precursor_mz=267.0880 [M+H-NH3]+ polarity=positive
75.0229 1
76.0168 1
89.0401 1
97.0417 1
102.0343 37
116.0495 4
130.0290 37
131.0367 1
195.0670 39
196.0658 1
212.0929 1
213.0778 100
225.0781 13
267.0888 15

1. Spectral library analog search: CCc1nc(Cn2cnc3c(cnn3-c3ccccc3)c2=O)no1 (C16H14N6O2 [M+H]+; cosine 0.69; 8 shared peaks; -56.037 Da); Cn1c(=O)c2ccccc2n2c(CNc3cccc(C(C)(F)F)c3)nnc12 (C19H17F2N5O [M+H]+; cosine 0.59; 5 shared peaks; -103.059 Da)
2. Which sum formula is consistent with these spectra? C14H13N5O2
3. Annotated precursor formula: C14H11N4O2+
4. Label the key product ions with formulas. 225.0781 C12H9N4O+, 213.0778 C11H9N4O+, 195.0670 C11H7N4+, 130.0290 C8H4NO+, 102.0343 C7H4N+
5. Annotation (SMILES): N#Cc1ccc(C(=O)Nc2ccn(CCC(N)=O)n2)cc1
6. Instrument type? Bruker timsTOF Pro 2
7. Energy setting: 20/40/60 eV combined
8. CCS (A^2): 164.3
